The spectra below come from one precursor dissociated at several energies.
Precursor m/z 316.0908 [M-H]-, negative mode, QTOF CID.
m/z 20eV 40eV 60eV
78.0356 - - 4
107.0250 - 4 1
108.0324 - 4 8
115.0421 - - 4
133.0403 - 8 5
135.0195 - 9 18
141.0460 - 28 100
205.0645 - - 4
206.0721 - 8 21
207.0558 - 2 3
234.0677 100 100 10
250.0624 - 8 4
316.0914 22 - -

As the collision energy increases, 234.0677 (C14H8N3O-) gives way to 141.0460 (C9H5N2-) as the dominant ion.
1. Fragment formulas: 234.0677 C14H8N3O-, 206.0721 C13H8N3-, 141.0460 C9H5N2-, 135.0195 C6H3N2O2-
2. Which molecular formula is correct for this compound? C16H13F2N3O2
3. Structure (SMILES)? O=C(Nc1cccnc1OCC(F)F)c1cccc2cc[nH]c12
